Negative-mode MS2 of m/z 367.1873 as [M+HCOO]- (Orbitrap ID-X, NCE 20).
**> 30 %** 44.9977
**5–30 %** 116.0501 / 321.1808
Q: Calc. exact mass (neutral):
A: 322.1893
Q: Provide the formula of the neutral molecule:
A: C17H26N2O4
Q: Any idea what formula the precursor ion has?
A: C18H27N2O6-
Q: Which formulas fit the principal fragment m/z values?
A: 321.1808 C17H25N2O4-; 116.0501 C8H6N-
Q: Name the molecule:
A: 1-[(2-HYDROXY-3-METHOXYPROPYL)(2-HYDROXYETHYL)AMINO]-3-(1H-INDOL-1-YL)PROPAN-2-OL
Q: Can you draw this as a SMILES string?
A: C(C(O)Cn1ccc2ccccc21)N(CCO)CC(O)COC
